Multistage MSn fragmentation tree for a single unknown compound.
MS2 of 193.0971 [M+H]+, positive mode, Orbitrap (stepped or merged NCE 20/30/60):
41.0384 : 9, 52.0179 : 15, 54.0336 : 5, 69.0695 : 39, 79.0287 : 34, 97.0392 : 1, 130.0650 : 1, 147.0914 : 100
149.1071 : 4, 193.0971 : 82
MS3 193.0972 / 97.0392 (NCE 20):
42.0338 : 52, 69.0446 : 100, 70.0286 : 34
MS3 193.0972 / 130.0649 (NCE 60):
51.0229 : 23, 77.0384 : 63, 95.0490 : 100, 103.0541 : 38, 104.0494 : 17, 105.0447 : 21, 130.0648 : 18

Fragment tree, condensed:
C10H13N2O2+, minus C6H8O gives C4H5N2O+
C10H13N2O2+, minus CH5NO2 gives C9H8N+
formula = C10H12N2O2
smiles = C1(c2nccc(C(=O)O)n2)CCCC1
